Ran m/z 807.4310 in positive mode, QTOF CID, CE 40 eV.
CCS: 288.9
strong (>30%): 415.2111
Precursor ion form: [2M+Na]+
What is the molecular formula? C23H28N4O2
What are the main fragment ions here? 415.2111 C23H28N4NaO2+
